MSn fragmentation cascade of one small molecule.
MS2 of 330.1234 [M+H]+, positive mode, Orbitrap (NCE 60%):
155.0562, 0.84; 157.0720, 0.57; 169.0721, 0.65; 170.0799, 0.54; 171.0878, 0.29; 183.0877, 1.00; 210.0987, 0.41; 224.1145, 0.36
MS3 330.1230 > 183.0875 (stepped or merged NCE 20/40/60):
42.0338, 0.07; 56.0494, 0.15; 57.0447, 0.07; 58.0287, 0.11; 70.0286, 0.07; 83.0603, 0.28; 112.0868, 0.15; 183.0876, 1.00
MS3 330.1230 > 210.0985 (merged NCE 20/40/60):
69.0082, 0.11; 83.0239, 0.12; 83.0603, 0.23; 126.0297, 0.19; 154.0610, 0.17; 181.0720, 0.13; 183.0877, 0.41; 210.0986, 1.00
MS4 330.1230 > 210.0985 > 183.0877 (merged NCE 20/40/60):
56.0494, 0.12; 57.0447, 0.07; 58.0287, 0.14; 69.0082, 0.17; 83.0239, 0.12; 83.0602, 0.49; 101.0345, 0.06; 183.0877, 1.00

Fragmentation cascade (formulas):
C12H20N5O4S+ -(C5H9NO2S)-> C7H11N4O2+
C12H20N5O4S+ -(C4H8O2S)-> C8H12N5O2+ -(CHN)-> C7H11N4O2+
- Formula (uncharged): C12H19N5O4S
- Compound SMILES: COc1nc(OC)nc(N2CCN(S(=O)(=O)C3CC3)CC2)n1
- Name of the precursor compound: 2-[4-(cyclopropanesulfonyl)piperazin-1-yl]-4,6-dimethoxy-1,3,5-triazine
